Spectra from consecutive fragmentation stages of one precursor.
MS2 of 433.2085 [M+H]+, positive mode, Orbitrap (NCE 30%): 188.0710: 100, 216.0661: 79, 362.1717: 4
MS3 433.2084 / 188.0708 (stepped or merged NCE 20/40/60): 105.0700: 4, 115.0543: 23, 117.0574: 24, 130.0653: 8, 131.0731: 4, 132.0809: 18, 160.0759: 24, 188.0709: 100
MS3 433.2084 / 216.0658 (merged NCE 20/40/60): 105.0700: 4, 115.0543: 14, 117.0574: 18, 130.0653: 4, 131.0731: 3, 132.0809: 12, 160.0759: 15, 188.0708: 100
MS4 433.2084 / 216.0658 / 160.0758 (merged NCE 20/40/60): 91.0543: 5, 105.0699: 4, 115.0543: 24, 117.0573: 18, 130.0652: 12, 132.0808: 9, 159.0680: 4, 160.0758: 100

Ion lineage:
C21H29N4O6+, minus C10H19N3O4 gives C11H10NO2+
C21H29N4O6+, minus C9H19N3O3 gives C12H10NO3+, minus C2O2 gives C10H10NO+
FORMULA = C21H28N4O6
SMILES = CC(N)C(=O)NC(CCCCNC(=O)Cc1c(C)c2ccc(N)cc2oc1=O)C(=O)O
NAME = D-Ala-Lys-AMCA
